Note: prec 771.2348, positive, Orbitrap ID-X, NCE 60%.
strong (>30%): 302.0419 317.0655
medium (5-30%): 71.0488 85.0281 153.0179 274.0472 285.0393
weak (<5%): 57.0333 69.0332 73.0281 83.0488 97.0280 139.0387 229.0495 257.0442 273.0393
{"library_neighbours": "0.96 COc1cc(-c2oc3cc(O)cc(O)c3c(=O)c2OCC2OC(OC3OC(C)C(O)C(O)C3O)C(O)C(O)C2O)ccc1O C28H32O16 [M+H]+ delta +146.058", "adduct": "[M+H]+", "formula": "C34H42O20", "precursor_ion": "C34H43O20+", "rdbe": "14", "class": "Flavonoid glycosides", "np_class": "Shikimates and Phenylpropanoids / Flavonoids", "smiles": "COc1cc(-c2oc3cc(O)cc(O)c3c(=O)c2OC2OC(COC3OC(C)C(O)C(O)C3O)C(O)C(O)C2OC2OC(C)C(O)C(O)C2O)ccc1O", "name": "Typhaneoside", "reported_from": "Calendula officinalis"}
